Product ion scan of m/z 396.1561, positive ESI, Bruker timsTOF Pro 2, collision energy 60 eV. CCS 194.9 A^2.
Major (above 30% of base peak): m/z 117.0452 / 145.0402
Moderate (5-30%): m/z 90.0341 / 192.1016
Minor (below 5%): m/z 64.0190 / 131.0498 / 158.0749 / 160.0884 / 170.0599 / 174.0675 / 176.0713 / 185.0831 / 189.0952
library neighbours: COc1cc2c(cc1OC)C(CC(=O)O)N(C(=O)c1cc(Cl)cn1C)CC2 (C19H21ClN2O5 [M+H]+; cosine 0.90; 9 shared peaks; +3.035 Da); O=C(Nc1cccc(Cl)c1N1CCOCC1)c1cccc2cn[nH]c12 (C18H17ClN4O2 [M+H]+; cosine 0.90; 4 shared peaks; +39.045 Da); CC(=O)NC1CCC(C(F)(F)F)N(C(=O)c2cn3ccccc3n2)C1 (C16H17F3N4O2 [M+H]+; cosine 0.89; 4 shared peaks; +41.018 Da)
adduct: [M+H]+
formula: C21H21N3O5
rdbe: 13
smiles: COc1cc2c(cc1OC)C(CC(=O)O)N(C(=O)c1cccc3cn[nH]c13)CC2
